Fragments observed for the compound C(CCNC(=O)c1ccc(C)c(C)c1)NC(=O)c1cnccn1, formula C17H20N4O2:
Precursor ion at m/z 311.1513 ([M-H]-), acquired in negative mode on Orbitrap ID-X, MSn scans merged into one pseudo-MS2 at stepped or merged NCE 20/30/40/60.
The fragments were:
m/z	41.9981	44.9980	122.0355	148.0763	231.1132	311.1512
intensity	44	6	4	3	8	100
ion	CNO-	-	C5H4N3O-	C9H10NO-	C13H15N2O2-	C17H19N4O2-
